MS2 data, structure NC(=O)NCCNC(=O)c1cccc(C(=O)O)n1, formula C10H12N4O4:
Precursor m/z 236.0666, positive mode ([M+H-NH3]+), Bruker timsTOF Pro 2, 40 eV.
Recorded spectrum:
94.029   100 | 122.024   57 | 104.014   35 | 162.067   20 | 147.056   18 | 190.062   17 | 134.072   16 | 78.035   10 | 66.035   9 | 103.030   7 | 69.046   6 | 70.030   5 | 76.019   5 | 87.056   3 | 93.045   2 | 113.035   2
